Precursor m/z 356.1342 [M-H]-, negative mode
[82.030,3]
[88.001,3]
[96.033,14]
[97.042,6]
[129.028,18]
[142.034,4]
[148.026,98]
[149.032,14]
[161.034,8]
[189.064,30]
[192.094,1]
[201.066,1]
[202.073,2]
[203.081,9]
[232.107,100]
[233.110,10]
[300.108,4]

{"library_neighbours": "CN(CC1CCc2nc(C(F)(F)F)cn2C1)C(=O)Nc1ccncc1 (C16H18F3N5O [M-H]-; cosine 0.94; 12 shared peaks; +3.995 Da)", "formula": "C15H18F3N5O2", "fragments": "300.108 C12H13F3N5O-; 232.107 C10H13F3N3-; 203.081 C9H10F3N2-; 189.064 C8H8F3N2-; 161.034 C6H4F3N2-", "smiles": "Cc1conc1NC(=O)N(C)CC1CCc2nc(C(F)(F)F)cn2C1", "instrument": "Bruker timsTOF Pro 2", "collision_energy": "40 eV", "ccs": "184.3"}
